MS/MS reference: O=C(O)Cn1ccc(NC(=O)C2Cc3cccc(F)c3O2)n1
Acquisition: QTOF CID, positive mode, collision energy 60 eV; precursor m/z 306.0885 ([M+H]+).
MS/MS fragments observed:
{"mz": [109.0457, 122.0357, 96.0564, 83.0301, 94.0406, 101.0395, 79.0300, 152.0471, 89.0397, 95.0249, 149.0407, 137.0401],
 "intensity": [100, 45, 21, 16, 4, 4, 4, 3, 3, 3, 3, 2]}
CCS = 170.9
